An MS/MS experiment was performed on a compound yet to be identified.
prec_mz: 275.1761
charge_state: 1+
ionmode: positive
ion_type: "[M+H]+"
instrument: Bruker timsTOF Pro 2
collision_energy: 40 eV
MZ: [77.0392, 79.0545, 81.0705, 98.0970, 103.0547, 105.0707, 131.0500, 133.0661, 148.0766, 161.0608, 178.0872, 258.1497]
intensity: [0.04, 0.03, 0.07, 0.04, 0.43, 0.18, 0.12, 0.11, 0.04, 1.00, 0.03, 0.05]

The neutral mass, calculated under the [M+H]+ assumption, is 275.1761 - 1.0073 = 274.1688 Da.
Got 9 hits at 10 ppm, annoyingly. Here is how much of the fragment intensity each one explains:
C9H22N8S 0.0 ppm, 65%
C16H22N2O2 +2.5 ppm, 100%
C11H23ClN6 +5.7 ppm, 22%
C9H19FN8O +8.2 ppm, 19%
Fragment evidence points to C16H22N2O2; deviation +2.5 ppm, 7 rings plus double bonds.
Breaking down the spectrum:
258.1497 C16H20NO2+, loss of ammonia (H3N)
161.0608 C10H9O2+, loss of C6H14N2
133.0661 C9H9O+, loss of C7H14N2O
131.0500 C9H7O+, loss of C7H16N2O
105.0707 C8H9+, loss of C8H14N2O2
103.0547 C8H7+, loss of C8H16N2O2
81.0705 C6H9+, loss of C10H14N2O2
These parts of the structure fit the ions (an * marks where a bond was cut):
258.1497 *CC1(NC(=O)c2cccc3c2CCOC3)CCCC1
161.0608 *C(=O)c1cccc2c1CCOC2
133.0661 *c1cccc2c1CCOC2
131.0500 *c1cccc2c1CCOC2
Everything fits NCC1(NC(=O)c2cccc3c2CCOC3)CCCC1, a C16H22N2O2 molecule.
